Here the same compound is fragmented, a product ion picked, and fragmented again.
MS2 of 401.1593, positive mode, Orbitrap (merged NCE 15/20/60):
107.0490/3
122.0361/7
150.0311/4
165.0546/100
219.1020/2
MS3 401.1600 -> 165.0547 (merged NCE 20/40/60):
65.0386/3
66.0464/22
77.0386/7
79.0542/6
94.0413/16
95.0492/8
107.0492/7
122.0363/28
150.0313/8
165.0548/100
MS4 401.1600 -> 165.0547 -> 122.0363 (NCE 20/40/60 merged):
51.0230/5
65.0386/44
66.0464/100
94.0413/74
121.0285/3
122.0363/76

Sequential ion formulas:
C22H25O7+ -(C13H16O4)-> C9H9O3+ -(C2H3O)-> C7H6O2+
{"adduct": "[M+H]+", "formula": "C22H24O7", "name": "Kasanosin C", "smiles": "CC=CC1=CC2=C(CO1)C(=O)C(C)(OC(=O)c1c(C)cc(O)cc1OC)C(O)C2"}
